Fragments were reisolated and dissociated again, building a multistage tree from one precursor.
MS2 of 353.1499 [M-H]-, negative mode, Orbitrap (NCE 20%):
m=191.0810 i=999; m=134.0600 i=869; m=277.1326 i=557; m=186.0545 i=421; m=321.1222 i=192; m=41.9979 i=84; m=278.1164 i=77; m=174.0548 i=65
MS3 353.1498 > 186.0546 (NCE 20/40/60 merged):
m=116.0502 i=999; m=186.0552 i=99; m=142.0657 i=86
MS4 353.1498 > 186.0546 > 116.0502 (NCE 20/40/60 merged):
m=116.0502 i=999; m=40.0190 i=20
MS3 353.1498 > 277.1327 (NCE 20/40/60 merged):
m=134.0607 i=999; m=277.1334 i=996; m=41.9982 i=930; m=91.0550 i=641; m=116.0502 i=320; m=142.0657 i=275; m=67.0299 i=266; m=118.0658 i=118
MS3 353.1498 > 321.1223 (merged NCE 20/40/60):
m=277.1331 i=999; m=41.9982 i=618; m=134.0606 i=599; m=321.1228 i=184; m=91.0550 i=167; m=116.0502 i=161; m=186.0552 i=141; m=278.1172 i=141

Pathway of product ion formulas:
C20H21N2O4- -(C9H13NO2)-> C11H8NO2- -(C3H2O2)-> C8H6N-
C20H21N2O4- -(C2H4O3)-> C18H17N2O-
C20H21N2O4- -(CH4O)-> C19H17N2O3-
1. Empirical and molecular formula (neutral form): C20H22N2O4
2. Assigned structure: COC(=O)C(Cc1ccccc1)NC(=O)CNC(=O)c1ccc(C)cc1
